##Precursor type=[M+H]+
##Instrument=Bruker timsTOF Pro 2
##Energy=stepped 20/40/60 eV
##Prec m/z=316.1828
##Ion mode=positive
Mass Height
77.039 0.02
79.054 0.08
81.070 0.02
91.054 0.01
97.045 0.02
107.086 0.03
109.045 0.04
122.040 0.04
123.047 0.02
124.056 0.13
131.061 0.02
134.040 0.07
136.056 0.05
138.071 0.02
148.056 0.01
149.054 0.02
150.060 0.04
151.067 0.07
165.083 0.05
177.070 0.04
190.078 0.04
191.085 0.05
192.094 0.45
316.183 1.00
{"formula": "C18H22FN3O", "smiles": "Cn1cnc(-c2ccc(F)cc2)c1NC(=O)CCC1CCCC1"}
